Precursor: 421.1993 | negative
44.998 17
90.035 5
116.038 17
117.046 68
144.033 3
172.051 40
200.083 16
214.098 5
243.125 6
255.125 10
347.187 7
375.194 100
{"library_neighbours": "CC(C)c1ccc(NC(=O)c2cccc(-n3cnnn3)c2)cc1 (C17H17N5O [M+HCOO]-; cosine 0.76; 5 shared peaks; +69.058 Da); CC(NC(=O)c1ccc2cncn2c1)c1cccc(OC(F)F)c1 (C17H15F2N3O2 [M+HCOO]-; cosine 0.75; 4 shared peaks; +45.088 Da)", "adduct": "[M+HCOO]-", "neutral_mass": "376.2012", "formula": "C21H24N6O", "neutral_losses": "CH2O2 (formic acid from the adduct) to 375.194", "smiles": "O=C(NCC1CCN(CCc2ccccc2)C1)c1ccc(-n2cnnn2)cc1", "instrument": "Orbitrap ID-X, MSn scans merged into one pseudo-MS2", "collision_energy": "merged NCE 15/20/40/60"}
